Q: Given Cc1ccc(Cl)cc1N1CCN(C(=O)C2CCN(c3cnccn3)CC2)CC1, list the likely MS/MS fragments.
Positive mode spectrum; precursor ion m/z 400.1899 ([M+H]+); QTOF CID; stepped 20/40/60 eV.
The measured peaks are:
{"mzs": [79.0298, 108.0564, 134.0720, 160.0875, 162.1036, 168.0589, 172.0879, 190.0981, 211.1008, 400.1909], "intensities": [21, 420, 119, 25, 334, 38, 53, 649, 104, 999], "ann": ["C4H3N2+", "C5H6N3+", "C7H8N3+", "C9H10N3+", "", "C9H11ClN+", "", "C10H12N3O+", "C11H16ClN2+", "C21H27ClN5O+"]}
CCS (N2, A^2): 203.4
